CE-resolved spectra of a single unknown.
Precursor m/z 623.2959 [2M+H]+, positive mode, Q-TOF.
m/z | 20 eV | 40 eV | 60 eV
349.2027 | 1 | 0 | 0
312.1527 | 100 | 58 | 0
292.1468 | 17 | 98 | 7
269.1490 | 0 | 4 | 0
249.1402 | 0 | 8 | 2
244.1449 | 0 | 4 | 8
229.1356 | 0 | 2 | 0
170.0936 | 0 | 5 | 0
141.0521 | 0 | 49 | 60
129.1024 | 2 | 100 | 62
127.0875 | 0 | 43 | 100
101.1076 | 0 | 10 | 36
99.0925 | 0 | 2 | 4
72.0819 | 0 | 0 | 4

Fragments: 129.1024 C6H13N2O+, 127.0875 C6H11N2O+, 101.1076 C5H13N2+
Formula: C15H19F2N3O2
Smiles: CC1CN(C(=O)NCc2ccc(C(F)F)cc2)CC(=O)N1C
